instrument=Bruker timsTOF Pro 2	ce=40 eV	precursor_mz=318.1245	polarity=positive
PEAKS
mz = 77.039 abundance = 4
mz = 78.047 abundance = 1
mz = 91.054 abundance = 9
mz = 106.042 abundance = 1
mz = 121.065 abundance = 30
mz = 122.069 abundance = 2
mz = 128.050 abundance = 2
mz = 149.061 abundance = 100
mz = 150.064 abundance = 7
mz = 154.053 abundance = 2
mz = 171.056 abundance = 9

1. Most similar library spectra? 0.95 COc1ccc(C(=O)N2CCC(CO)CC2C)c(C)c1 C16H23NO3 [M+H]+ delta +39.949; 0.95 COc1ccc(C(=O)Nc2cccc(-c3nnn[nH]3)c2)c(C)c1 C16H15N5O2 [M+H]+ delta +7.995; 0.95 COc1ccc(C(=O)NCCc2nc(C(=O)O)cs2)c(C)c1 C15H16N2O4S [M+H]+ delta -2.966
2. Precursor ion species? [M+H]+
3. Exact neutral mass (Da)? 317.1164
4. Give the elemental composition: C19H15N3O2
5. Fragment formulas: 171.056 C10H7N2O+; 121.065 C8H9O+; 91.054 C7H7+; 77.039 C6H5+
6. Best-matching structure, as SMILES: COc1ccc(-c2nc(-c3nccc4ccccc34)no2)c(C)c1
